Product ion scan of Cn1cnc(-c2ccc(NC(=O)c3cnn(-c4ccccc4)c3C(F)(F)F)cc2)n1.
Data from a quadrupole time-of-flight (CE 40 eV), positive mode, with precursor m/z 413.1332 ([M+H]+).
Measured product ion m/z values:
117.0453	42
158.0722	310
173.0830	97
175.0988	200
176.0855	95
196.0515	94
201.0786	83
213.0647	45
219.0374	141
239.0435	999
269.0829	53
298.1085	115
325.1191	238
326.1106	135
353.1157	725
373.1221	880
393.1282	182
395.1239	65
396.1112	71
413.1348	528
Collision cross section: 205.8
